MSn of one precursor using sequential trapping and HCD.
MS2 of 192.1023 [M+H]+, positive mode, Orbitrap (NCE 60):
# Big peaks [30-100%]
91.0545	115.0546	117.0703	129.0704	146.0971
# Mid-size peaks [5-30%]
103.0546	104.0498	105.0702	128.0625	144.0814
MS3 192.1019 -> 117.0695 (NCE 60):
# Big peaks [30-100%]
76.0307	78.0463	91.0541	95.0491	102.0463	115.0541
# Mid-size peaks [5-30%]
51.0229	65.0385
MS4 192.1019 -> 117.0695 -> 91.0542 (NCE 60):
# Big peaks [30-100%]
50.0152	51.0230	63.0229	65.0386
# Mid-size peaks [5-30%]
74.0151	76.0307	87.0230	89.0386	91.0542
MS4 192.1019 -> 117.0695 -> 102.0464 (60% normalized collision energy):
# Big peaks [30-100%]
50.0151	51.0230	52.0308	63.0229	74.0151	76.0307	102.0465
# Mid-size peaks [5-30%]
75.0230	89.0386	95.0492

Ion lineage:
C11H14NO2+ -(C2H5NO2)-> C9H9+ -(C2H2)-> C7H7+
C11H14NO2+ -(C2H5NO2)-> C9H9+ -(CH3)-> C8H6+
formula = C11H13NO2
smiles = O=C(O)C1NCCC1c1ccccc1
